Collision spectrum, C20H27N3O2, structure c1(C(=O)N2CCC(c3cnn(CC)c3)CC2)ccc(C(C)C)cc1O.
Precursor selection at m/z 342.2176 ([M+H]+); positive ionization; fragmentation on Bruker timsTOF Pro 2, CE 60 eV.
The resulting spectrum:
<pre>
- m/z: 84.0815 | rel: 25.7 | ion: C5H10N+
- m/z: 91.0548 | rel: 25.9 | ion: C7H7+
- m/z: 109.0765 | rel: 10.7 | ion: C6H9N2+
- m/z: 119.0496 | rel: 23.0 | ion: C8H7O+
- m/z: 120.0574 | rel: 59.6
- m/z: 148.0525 | rel: 80.4
- m/z: 163.0759 | rel: 100.0 | ion: C10H11O2+
- m/z: 180.1507 | rel: 11.3 | ion: C10H18N3+
</pre>
Ion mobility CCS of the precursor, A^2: 188.8
